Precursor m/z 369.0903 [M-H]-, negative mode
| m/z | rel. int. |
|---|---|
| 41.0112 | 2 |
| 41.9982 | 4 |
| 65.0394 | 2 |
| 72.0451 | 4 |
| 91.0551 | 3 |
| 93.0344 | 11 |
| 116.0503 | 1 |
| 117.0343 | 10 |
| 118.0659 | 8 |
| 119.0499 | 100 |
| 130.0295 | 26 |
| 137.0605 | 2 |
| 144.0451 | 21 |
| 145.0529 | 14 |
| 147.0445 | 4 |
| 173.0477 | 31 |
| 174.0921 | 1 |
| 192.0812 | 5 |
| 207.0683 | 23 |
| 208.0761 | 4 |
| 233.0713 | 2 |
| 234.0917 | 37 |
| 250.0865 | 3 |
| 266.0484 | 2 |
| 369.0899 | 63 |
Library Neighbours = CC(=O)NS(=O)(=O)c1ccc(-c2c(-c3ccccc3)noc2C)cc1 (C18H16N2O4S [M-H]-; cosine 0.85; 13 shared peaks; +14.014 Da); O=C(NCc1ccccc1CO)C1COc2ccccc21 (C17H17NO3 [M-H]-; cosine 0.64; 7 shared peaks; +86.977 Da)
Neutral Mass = 370.0987
Formula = C19H18N2O4S
Class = Benzene and substituted derivatives / Benzenesulfonamides
Smiles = CCC(=O)NS(=O)(=O)c1ccc(-c2c(-c3ccccc3)noc2C)cc1
Name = Parecoxib
Instrument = Orbitrap ID-X, MSn scans merged into one pseudo-MS2
Collision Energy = stepped or merged NCE 20/40/45/60
